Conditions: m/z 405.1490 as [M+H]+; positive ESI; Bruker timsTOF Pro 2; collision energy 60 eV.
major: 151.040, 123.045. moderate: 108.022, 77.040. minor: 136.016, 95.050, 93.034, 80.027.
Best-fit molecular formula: C20H24N2O5S. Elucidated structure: C1CCC(Oc2ccc(C(=O)N(C)c3nc(CC(=O)OC)cs3)cc2OC)C1. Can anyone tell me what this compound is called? methyl 2-{2-[N-methyl-4-(cyclopentyloxy)-3-methoxybenzamido]-1,3-thiazol-4-yl}acetate.
